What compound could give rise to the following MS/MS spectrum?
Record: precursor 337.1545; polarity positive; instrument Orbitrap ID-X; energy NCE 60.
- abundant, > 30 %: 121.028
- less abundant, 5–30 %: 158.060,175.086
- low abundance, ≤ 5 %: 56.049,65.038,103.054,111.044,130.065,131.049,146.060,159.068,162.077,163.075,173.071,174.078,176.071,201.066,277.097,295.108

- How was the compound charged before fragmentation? [M+H]+
- What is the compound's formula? C20H20N2O3
- Identify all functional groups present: amide, benzene ring, pyridine, furan
- Structure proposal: CC(C)Oc1ccc(C(=O)NCc2cncc(-c3ccoc3)c2)cc1
